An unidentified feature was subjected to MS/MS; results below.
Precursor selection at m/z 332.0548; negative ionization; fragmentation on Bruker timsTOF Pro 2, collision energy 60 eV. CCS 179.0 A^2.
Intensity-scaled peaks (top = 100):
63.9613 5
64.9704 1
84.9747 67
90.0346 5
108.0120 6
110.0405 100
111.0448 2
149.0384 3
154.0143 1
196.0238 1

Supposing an [M-H]- ion, M works out to 332.0548 + 1.0073 = 333.0621 Da.
Mass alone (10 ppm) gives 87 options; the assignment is C12H16FN3O3S2, error +1.1 ppm, RDBE 6.
Fragments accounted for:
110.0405 C6H5FN-, loss of C6H10N2O3S2
108.0120 C2H6NO2S-, loss of C10H9FN2OS
90.0346 C6H4N-, loss of C6H11FN2O3S2
84.9747 C3HOS-, loss of C9H14FN3O2S
63.9613 O2S-, loss of C12H15FN3OS
Final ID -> CN(C)S(=O)(=O)N1CSCC1C(=O)Nc1ccc(F)cc1 | C12H16FN3O3S2
